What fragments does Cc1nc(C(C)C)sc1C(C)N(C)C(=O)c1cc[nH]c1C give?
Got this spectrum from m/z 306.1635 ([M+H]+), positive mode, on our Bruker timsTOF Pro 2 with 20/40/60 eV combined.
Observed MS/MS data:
> 30 % at m/z 108.0446 [C6H6NO+], 306.1640 [C16H24N3OS+], 142.0689 [C7H12NS+], 127.0455 [C6H9NS+].
5–30 % at m/z 126.0377 [C6H8NS+], 168.0848 [C9H14NS+].
≤ 5 % at m/z 80.0496 [C5H6N+], 100.0217 [C4H6NS+], 130.0689.
Collision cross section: 175.9
